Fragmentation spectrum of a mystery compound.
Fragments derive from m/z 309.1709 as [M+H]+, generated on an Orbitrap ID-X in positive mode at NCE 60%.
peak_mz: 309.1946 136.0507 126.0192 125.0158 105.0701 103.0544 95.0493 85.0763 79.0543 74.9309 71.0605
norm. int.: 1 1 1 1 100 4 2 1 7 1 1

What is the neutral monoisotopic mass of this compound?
308.1637
Formula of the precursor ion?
C18H21N4O+
Looking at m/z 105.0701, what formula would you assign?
C8H9+
From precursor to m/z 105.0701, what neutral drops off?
C10H12N4O
Suggest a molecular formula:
C18H20N4O
Which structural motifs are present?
amide, benzene ring, pyrazole, pyrimidine
Chemical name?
N-[(4-METHYLPHENYL)METHYL]-7-(PROPAN-2-YL)PYRAZOLO[1,5-A]PYRIMIDINE-5-CARBOXAMIDE
Structure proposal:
Cc1ccc(CNC(=O)c2cc(C(C)C)n3nccc3n2)cc1
